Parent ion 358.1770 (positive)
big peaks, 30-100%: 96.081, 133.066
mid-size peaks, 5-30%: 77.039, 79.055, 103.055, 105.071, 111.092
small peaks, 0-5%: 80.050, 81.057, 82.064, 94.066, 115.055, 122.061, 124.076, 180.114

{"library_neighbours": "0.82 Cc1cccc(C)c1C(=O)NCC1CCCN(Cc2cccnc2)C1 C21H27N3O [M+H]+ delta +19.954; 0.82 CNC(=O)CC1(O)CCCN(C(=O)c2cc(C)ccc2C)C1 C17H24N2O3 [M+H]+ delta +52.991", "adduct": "[M+H]+", "formula": "C19H23N3O4", "precursor_ion": "C19H24N3O4+", "smiles": "Cc1noc(CC2(O)CCCN(C(=O)Cc3ccc4c(c3)CCO4)C2)n1", "instrument": "Bruker timsTOF Pro 2", "collision_energy": "60 eV", "ccs": "182.0"}
